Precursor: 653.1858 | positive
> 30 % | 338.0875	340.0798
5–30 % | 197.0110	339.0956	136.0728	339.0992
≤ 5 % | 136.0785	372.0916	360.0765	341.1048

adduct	[2M+Na]+
formula	C13H18ClN3O4
precursor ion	C26H36Cl2N6NaO8+
fragments	338.0875 C13H18ClN3NaO4+; 136.0728 C6H11NNaO+
groups	carboxylic acid, amide, methoxy, pyrrolidine, pyrazole, aryl chloride
smiles	C(OC)C1(C(=O)O)CCCN1C(=O)c1nn(C)c(C)c1Cl
instrument	Bruker timsTOF Pro 2
collision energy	40 eV
ccs	245.4
